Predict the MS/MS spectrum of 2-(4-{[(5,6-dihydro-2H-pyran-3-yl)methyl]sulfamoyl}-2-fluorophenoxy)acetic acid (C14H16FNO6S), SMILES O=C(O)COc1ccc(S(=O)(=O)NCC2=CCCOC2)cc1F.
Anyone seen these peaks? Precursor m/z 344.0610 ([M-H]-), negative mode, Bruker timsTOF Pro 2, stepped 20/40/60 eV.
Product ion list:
110.0166 10
111.0245 38
125.0277 10
126.0118 10
173.9793 3 C6H3FO3S-
188.9902 4 C6H4FNO3S-
256.0446 21 C11H11FNO3S-
286.0550 100 C12H13FNO4S-
296.0593 8 C13H14NO5S-
324.0542 2 C14H14NO6S-
CCS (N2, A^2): 181.3
